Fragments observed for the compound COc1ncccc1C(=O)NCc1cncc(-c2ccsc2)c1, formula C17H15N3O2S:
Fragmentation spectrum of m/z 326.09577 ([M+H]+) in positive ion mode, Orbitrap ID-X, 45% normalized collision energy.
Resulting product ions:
ProductMz	abundance %
80.04938	3
136.03926	100
147.02624	3
173.02953	6
174.03725	46
189.04802	2
205.07973	2
308.08542	3
326.09586	16
